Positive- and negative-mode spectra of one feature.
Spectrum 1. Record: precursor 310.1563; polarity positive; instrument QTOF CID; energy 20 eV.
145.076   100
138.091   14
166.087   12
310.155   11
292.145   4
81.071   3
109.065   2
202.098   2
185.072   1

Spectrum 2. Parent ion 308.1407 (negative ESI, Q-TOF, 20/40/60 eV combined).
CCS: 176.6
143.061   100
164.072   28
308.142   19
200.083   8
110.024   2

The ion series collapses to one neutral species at 309.1490 from 310.1563 as [M+H]+; 309.1480 from 308.1407 as [M-H]-.
- Deduce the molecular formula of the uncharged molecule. C18H19N3O2
- Give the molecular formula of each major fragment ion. from the [M-H]- precursor, 200.083 C11H10N3O-, 164.072 C9H10NO2-, 143.061 C9H7N2-
- SMILES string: O=C(CNC(=O)C1CC=CCC1)Nc1cccc2cccnc12
- Name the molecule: 2-[(cyclohex-3-en-1-yl)formamido]-N-(quinolin-8-yl)acetamide
